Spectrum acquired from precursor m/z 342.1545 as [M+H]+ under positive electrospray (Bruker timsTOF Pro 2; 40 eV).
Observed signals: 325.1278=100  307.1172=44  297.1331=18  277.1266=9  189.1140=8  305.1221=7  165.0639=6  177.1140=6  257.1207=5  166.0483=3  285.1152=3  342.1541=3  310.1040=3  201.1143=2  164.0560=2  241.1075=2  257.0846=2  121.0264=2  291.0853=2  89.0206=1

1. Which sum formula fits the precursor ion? C15H19F3N5O+
2. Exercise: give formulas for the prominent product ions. 325.1278 C15H16F3N4O+, 307.1172 C15H14F3N4+, 297.1331 C14H16F3N4+
3. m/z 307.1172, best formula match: C15H14F3N4+
4. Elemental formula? C15H18F3N5O
5. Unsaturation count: 8
6. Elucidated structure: C1C(C(N)=O)C(C(F)(F)F)CN1c1nnc(CC)c(CC)c1C#N
